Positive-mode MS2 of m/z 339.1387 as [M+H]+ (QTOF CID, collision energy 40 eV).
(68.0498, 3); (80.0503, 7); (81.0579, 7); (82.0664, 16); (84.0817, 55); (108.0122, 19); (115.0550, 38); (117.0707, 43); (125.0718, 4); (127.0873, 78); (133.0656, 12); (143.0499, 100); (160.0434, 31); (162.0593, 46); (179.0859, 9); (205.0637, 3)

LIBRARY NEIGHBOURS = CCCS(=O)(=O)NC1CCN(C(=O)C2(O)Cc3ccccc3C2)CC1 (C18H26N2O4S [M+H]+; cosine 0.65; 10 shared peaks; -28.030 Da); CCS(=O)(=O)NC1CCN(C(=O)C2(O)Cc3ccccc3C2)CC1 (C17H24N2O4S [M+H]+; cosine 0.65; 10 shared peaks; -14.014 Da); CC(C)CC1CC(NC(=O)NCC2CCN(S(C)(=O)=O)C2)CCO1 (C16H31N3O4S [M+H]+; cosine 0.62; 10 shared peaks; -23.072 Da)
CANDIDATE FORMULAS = C17H18N6S (+0.2 ppm), C19H21F3S (-0.5 ppm), C9H19F5N6S (+0.6 ppm), C16H22N2O4S (+4.1 ppm); 66 CHNOPSFCl formulas within 10 ppm
FORMULA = C16H22N2O4S
PRECURSOR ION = C16H23N2O4S+
FRAGMENTS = 162.0593 C6H12NO2S+; 160.0434 C6H10NO2S+; 143.0499 C10H7O+; 127.0873 C6H11N2O+; 117.0707 C9H9+; 115.0550 C9H7+; 108.0122 C2H6NO2S+; 84.0817 C5H10N+
SMILES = CS(=O)(=O)N1CCC(CNC(=O)C2(O)Cc3ccccc3C2)C1
